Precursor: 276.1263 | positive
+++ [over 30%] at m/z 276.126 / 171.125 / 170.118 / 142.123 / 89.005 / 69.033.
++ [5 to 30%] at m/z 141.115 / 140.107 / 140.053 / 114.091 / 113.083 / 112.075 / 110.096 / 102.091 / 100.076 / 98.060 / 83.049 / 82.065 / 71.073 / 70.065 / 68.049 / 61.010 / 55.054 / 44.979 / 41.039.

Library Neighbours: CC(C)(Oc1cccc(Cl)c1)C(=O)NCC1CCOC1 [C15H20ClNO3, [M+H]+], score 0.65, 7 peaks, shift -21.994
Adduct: [M+H]+
Neutral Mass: 275.1191
Formula: C12H21NO4S
Smiles: COC1CCN(C(=O)C(C)(C)S(=O)(=O)C2CC2)C1
Instrument: Orbitrap ID-X, MSn scans merged into one pseudo-MS2
Collision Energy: merged NCE 20/30/40/60
